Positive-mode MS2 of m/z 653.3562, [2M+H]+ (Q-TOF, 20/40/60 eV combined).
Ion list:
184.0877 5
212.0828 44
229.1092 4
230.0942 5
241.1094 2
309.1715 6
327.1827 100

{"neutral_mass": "326.1743", "precursor_ion": "C36H45N8O4+", "fragments": "327.1827 C18H23N4O2+, 309.1715 C18H21N4O+, 212.0828 C12H10N3O+", "formula": "C18H22N4O2", "rdbe": "10", "groups": "amide, alcohol, aniline nitrogen, benzene ring", "smiles": "Cc1ccc(Nc2cccc(C(=O)NCC(O)C3CCC3)c2)nn1"}
